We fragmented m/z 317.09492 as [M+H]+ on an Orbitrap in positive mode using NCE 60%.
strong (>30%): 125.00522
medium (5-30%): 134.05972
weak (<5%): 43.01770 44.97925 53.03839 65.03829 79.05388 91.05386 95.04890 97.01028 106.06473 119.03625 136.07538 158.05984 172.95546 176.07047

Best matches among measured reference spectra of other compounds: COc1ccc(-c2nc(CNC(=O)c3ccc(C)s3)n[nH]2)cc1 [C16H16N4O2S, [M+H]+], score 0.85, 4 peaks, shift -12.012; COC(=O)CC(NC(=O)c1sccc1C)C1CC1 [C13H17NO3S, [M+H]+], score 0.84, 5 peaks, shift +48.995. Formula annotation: C16H16N2O3S. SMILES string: c1(C)onc(C)c1-c1ccc(CNC(=O)c2cc(C)cs2)o1.
